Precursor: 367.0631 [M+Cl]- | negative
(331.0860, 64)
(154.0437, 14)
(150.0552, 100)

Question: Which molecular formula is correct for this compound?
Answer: C15H16N4O3S
Question: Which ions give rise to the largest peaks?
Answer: 331.0860 C15H15N4O3S-
Question: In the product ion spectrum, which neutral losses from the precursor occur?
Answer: ClH (hydrogen chloride) to 331.0860
Question: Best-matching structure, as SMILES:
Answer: COC(=O)c1ccc(NC(=O)Nc2c3c(nn2C)CSC3)cc1
Question: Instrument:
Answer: Orbitrap ID-X
Question: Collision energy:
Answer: 20% (normalized)
